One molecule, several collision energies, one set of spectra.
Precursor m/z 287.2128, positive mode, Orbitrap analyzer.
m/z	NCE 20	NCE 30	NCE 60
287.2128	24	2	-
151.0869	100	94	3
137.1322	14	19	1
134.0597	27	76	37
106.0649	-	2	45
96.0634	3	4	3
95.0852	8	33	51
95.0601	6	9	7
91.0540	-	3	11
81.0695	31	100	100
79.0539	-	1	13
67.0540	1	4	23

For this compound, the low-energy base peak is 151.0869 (C8H11N2O+) and the high-energy base peak is 81.0695 (C6H9+).
1. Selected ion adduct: [M+H]+
2. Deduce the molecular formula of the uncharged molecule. C18H26N2O
3. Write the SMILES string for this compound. NC(=O)c1ccc(CNC2CCCCC23CCCC3)cc1
